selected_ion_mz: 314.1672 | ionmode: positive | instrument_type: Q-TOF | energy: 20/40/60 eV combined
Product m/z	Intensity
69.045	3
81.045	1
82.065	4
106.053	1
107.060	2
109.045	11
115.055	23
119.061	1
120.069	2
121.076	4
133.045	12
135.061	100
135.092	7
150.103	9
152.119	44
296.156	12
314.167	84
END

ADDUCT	[M+H]+
NEUTRAL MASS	313.1590
PRECURSOR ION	C18H21FN3O+
FRAGMENTS	296.156 C18H19FN3+, 135.061 C9H8F+, 133.045 C9H6F+, 115.055 C9H7+, 109.045 C7H6F+
NEUTRAL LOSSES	H2O (water) to 296.156
DIAGNOSTIC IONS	109.045 = fluorobenzyl
FORMULA	C18H20FN3O
RDBE	10
GROUPS	amide, benzene ring, piperidine, imidazole, aryl fluoride
SMILES	O=C(C1CCc2cc(F)ccc21)N1CCC(c2ncc[nH]2)CC1
NAME	1-(5-fluoro-2,3-dihydro-1H-indene-1-carbonyl)-4-(1H-imidazol-2-yl)piperidine
